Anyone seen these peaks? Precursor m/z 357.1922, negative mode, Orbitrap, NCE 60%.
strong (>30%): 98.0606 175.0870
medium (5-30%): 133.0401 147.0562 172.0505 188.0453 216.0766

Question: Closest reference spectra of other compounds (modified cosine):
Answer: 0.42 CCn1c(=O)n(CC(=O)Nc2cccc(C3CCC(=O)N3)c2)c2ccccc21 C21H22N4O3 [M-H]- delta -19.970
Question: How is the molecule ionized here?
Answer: [M-H]-
Question: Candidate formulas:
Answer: C19H34O2S2 (-1.5 ppm), C17H28F2N4S (-2.2 ppm), C19H26N4O3 (-2.8 ppm), C19H31FO3S (+4.7 ppm); 24 CHNOPSFCl formulas within 5 ppm
Question: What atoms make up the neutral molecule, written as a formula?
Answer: C19H26N4O3
Question: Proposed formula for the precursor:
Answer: C19H25N4O3-
Question: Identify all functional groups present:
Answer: amide; lactam; aniline nitrogen; benzene ring
Question: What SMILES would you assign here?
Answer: c12cc(C(=O)NCC(C)N3CCCCC3=O)ccc1N(C)CCC(=O)N2
Question: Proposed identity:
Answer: 1-methyl-4-oxo-N-[2-(2-oxopiperidin-1-yl)propyl]-2,3,4,5-tetrahydro-1H-1,5-benzodiazepine-7-carboxamide
